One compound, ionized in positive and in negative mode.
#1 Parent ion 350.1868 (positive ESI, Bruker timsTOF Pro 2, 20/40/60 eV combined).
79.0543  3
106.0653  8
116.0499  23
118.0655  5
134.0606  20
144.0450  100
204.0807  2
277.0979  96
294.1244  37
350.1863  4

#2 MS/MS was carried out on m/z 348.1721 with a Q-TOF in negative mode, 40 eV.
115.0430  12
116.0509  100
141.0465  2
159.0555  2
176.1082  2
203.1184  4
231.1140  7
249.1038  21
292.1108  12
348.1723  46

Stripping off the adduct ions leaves 349.1795 from 350.1868 as [M+H]+; 349.1794 from 348.1721 as [M-H]-.
{"formula": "C21H23N3O2", "fragments": "from the [M+H]+ precursor, 294.1244 C17H16N3O2+, 277.0979 C17H13N2O2+, 144.0450 C9H6NO+, 134.0606 C8H8NO+, 116.0499 C8H6N+", "smiles": "CC(C)(C)NC(=O)c1cccc(CNC(=O)c2ccc3[nH]ccc3c2)c1"}
